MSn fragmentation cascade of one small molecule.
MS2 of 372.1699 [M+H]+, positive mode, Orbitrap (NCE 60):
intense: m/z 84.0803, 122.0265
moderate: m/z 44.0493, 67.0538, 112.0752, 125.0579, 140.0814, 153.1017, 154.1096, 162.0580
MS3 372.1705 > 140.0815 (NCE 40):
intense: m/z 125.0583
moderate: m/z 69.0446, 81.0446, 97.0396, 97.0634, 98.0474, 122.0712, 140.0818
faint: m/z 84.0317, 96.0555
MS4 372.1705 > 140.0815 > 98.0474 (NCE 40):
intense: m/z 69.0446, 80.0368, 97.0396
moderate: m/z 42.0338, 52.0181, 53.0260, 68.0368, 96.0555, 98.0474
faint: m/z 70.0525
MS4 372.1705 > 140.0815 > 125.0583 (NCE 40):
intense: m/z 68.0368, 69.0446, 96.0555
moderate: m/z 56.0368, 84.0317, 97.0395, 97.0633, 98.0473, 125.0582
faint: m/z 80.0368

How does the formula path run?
C15H26N5O4S+ -(C9H16N2O3S)-> C6H10N3O+ -(C2H4N)-> C4H6N2O+
C15H26N5O4S+ -(C9H16N2O3S)-> C6H10N3O+ -(CH3)-> C5H7N3O+
From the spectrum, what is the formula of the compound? C15H25N5O4S. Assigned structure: CN(C)c1nccnc1OC1CCCN(C(=O)CN(C)S(C)(=O)=O)C1.
